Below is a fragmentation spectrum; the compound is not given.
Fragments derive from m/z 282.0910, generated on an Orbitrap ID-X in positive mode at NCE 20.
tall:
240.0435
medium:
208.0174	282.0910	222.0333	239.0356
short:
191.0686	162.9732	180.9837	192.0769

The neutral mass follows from [M+H]+ as 282.0910 - 1.0073 = 281.0837 Da.
Accurate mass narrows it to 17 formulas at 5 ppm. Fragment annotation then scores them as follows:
C6H14F3N3O6 +0.9 ppm, 91%
C12H15N3O3S +1.1 ppm, 100%
C7H16ClN7OS +4.2 ppm, 95%
Most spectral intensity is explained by C12H15N3O3S; it sits at +1.1 ppm with RDBE 7.
How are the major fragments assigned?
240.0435 C9H10N3O3S+, loss of propene (C3H6)
239.0356 C9H9N3O3S+, loss of C3H7
222.0333 C9H8N3O2S+, loss of C3H8O
208.0174 C8H6N3O2S+, loss of C4H10O
191.0686 C9H9N3O2+, loss of C3H7OS
Structural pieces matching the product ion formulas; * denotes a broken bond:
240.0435 *[S+]([O-])c1ccc2nc(NC(=O)OC)[nH]c2c1
239.0356 *[S+]([O-])c1ccc2nc(NC(=O)OC)[nH]c2c1
222.0333 *[S+](*)c1ccc2nc(NC(=O)OC)[nH]c2c1
208.0174 *C(=O)Nc1nc2ccc([S+](*)[O-])cc2[nH]1
The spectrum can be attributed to Ricobendazole, C12H15N3O3S, CCC[S+]([O-])c1ccc2nc(NC(=O)OC)[nH]c2c1.
